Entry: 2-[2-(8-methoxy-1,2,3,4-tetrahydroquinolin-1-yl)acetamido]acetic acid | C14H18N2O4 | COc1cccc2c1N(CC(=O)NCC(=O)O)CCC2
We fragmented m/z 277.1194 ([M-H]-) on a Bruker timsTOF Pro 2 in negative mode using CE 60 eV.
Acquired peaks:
S above 30% of base peak: 74.0253 [C2H4NO2-] 146.0616 [C9H8NO-]. M 5-30%: 106.0427 [C7H6O-] 118.0289 [C7H4NO-] 131.0379 [C8H5NO-] 132.0456 [C8H6NO-] 144.0466 [C9H6NO-] 157.0386 158.0479. W below 5%: 78.0358 [C5H4N-] 93.0363 [C6H5O-] 116.0482 131.0357 131.0614 [C8H7N2-] 147.0789 [C5H11N2O3-] 158.0511 [C9H6N2O-] 159.0349 [C9H5NO2-].
CCS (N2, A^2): 170.3
